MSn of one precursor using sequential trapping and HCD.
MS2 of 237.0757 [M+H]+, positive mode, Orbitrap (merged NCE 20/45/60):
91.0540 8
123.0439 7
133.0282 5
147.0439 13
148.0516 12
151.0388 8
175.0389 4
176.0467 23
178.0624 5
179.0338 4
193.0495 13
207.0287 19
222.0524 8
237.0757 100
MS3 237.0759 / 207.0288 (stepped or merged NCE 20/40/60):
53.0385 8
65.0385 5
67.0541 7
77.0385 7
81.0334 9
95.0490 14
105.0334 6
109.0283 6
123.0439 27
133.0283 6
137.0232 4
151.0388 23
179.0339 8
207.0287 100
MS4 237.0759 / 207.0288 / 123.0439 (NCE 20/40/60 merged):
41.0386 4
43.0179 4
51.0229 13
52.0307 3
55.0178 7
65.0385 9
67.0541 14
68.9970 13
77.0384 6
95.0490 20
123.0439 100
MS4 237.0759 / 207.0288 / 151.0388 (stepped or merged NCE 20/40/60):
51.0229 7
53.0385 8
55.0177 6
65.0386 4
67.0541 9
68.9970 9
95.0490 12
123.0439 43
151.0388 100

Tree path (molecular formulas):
C12H13O5+, minus C2H6 gives C10H7O5+, minus C2O2 gives C8H7O3+
- Top-ranked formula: C12H12O5
- Class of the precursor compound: Coumarins and derivatives
- Record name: Dimethylfraxetin
- Structure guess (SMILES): COc1cc2ccc(=O)oc2c(OC)c1OC
